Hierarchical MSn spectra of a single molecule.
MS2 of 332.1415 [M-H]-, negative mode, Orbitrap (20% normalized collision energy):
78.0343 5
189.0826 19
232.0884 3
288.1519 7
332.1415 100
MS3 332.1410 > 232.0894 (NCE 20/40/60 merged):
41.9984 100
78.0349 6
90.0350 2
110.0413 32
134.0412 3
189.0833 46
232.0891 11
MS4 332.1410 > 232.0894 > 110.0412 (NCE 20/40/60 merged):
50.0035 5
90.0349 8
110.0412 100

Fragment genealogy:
C17H19FN3O3- -(C5H8O2)-> C12H11FN3O-
1. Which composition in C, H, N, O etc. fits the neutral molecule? C17H20FN3O3
2. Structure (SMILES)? CCc1c(C(=O)NCC(C)CC(=O)O)cnn1-c1ccc(F)cc1
